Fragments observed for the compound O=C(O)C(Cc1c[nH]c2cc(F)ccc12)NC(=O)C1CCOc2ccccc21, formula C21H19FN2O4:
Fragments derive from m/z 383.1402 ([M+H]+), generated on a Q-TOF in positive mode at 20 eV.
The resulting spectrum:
high (30-100%): 133.0654, 177.0829 [C10H10FN2+], 206.0618 [C11H9FNO2+], 223.0886 [C11H12FN2O2+], 337.1360 [C20H18FN2O2+] | mid (5-30%): 148.0565 [C9H7FN+], 188.0709 [C11H10NO2+], 365.1310 [C21H18FN2O3+], 383.1420 [C21H20FN2O4+] | low (0-5%): 105.0705, 205.0781 [C11H10FN2O+]
CCS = 182.9
